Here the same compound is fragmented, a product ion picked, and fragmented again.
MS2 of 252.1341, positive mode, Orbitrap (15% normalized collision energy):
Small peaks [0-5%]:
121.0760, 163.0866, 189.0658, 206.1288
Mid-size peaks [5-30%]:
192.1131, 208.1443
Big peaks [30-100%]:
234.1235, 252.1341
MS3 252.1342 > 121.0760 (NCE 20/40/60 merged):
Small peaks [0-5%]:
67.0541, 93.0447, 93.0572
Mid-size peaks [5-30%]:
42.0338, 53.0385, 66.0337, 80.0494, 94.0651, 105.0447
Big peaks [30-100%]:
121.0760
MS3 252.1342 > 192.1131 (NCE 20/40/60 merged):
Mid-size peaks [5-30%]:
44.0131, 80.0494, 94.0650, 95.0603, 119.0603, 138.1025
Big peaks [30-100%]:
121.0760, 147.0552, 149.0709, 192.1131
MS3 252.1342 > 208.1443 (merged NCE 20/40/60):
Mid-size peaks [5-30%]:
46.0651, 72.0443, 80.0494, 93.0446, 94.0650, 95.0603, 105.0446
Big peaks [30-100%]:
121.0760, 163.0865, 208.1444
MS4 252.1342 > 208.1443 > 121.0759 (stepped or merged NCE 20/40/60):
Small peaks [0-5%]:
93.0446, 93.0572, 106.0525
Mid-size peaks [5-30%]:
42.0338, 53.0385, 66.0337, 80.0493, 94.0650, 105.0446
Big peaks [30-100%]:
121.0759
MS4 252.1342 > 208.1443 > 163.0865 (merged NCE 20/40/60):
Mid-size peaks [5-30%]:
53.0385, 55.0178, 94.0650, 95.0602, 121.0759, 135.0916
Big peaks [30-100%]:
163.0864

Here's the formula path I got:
C12H18N3O3+ -(C5H9NO3)-> C7H9N2+
C12H18N3O3+ -(C2H4O2)-> C10H14N3O+
C12H18N3O3+ -(CO2)-> C11H18N3O+ -(C4H9NO)-> C7H9N2+
C12H18N3O3+ -(CO2)-> C11H18N3O+ -(C2H7N)-> C9H11N2O+
Question: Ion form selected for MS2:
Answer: [M+H]+
Question: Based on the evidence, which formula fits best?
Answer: C12H17N3O3
Question: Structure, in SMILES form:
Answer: CCN1C(=O)CCC(C(=O)O)C1c1cnn(C)c1
Question: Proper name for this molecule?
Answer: 1-ethyl-2-(1-methyl-1H-pyrazol-4-yl)-6-oxopiperidine-3-carboxylic acid
